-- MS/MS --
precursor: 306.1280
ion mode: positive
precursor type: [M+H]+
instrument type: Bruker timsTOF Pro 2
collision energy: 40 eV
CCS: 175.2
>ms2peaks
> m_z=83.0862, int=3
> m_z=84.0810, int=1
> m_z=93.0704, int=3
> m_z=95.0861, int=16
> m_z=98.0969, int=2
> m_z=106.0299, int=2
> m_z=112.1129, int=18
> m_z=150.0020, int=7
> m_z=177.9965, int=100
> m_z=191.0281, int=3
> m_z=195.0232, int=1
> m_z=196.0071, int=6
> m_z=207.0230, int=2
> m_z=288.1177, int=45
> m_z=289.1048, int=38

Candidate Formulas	C15H19N3O2S (+3.0 ppm), C11H19N3O7 (-5.2 ppm), C10H17F2N7S (-8.8 ppm); 41 CHNOPSFCl formulas within 10 ppm
Formula	C15H19N3O2S
Smiles	CC1CCCN(C(=O)c2csc(-c3ccoc3)n2)C1CN
Name	1-{1-[2-(furan-3-yl)-1,3-thiazole-4-carbonyl]-3-methylpiperidin-2-yl}methanamine
